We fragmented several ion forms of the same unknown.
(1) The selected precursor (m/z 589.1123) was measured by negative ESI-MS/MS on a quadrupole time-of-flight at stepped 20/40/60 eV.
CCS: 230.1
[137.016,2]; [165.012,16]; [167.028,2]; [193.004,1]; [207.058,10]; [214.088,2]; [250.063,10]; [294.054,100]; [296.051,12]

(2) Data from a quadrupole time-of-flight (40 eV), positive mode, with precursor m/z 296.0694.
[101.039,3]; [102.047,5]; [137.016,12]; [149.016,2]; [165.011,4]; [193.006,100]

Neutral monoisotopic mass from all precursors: 295.0598 from 589.1123 as [2M-H]-, 295.0621 from 296.0694 as [M+H]+.
Formula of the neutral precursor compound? C14H14ClNO4. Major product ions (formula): from the [M+H]+ precursor, 193.006 C10H6ClO2+; 165.011 C9H6ClO+; 137.016 C8H6Cl+; 102.047 C8H6+; 101.039 C8H5+. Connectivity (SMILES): Cc1c(C(=O)NC(C)(C)C(=O)O)oc2c(Cl)cccc12.
